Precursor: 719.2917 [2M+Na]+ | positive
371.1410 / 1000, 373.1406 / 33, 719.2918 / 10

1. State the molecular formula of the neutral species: C18H24N2O3S
2. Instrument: Bruker timsTOF Pro 2
3. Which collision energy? stepped 20/40/60 eV
4. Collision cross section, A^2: 262.0
